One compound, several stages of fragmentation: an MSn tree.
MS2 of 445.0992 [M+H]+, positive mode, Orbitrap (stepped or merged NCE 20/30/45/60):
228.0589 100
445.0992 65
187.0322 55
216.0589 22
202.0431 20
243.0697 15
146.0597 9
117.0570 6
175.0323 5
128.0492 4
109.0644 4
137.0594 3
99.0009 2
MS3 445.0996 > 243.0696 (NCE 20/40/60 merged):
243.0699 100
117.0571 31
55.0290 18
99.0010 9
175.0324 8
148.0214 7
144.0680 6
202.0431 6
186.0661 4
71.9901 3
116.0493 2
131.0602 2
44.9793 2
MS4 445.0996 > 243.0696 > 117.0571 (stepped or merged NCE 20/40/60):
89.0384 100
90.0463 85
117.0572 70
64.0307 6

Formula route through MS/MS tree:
C20H21N4O4S2+ -(C8H10O4S)-> C12H11N4S+
{"formula": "C20H20N4O4S2", "smiles": "COc1ccc(OC)c(S(=O)(=O)NCc2c(-c3ccccc3)nc3sc(C)nn23)c1", "name": "2,5-DIMETHOXY-N-({2-METHYL-6-PHENYLIMIDAZO[2,1-B][1,3,4]THIADIAZOL-5-YL}METHYL)BENZENE-1-SULFONAMIDE"}
